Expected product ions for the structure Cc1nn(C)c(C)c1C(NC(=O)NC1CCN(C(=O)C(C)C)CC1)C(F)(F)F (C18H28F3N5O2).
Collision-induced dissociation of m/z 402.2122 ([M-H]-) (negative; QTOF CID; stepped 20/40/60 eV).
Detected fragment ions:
m=93.0445 i=6 C5H5N2- / m=119.0477 i=11 / m=134.0698 i=56 / m=134.0720 i=34 C7H8N3- / m=134.0743 i=18 / m=146.0715 i=8 C8H8N3-
m=186.0850 i=100 C8H10F2N3- / m=382.2049 i=51 C18H26F2N5O2-
Collision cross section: 203.4
